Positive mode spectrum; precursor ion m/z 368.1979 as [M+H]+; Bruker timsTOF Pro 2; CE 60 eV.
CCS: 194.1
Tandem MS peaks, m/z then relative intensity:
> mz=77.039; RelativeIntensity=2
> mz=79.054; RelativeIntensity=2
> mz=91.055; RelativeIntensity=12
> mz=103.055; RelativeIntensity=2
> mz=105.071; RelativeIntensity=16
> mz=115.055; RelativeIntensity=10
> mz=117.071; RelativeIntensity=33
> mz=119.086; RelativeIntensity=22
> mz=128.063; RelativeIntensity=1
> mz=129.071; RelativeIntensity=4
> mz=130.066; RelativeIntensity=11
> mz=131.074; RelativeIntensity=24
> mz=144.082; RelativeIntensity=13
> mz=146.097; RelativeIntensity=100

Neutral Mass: 367.1896
Precursor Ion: C21H26N3O3+
Fragments: 146.097 C10H12N+, 131.074 C9H9N+, 117.071 C9H9+
Diagnostic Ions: 91.055 = benzyl/tropylium
Formula: C21H25N3O3
Rdbe: 11
Groups: amide; methoxy; tertiary amine; benzene ring
Smiles: COc1cccc(NC(=O)CN(C)C(=O)CN2CCc3ccccc3C2)c1
